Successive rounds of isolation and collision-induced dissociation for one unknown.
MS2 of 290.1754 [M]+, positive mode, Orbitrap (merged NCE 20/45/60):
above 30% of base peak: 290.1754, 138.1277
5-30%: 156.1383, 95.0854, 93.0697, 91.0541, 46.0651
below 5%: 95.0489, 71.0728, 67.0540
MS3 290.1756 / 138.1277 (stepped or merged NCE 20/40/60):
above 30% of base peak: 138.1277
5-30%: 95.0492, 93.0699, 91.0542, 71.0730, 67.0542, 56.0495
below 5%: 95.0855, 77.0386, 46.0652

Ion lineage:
C17H24NO3+, minus C8H8O3 gives C9H16N+
Question: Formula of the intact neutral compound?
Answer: C17H24NO3+
Question: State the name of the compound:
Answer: Methylhomatropine
Question: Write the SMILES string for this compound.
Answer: C[N+]1(C)C2CCC1CC(OC(=O)C(O)c1ccccc1)C2
